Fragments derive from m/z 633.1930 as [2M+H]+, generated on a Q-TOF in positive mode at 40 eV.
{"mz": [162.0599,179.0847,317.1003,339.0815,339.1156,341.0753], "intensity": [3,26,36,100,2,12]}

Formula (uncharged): C13H20N2O3S2. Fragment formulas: 179.0847 C6H15N2O2S+. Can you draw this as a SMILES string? C(CC(=O)NCC1CCCN1S(C)(=O)=O)c1ccsc1. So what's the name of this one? N-{[(2R)-1-methanesulfonylpyrrolidin-2-yl]methyl}-3-(thiophen-3-yl)propanamide.
